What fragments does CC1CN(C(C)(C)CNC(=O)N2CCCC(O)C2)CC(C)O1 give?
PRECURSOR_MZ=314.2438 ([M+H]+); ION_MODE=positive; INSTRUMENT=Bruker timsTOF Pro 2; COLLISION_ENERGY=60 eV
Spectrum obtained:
strong (>30%): 84.0809
medium (5-30%): 98.0962 67.0545 128.0711 82.0653 102.0912 85.0646 72.0809
weak (<5%): 116.1075 82.0287 111.0446 110.0603 92.0493
CCS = 175.9
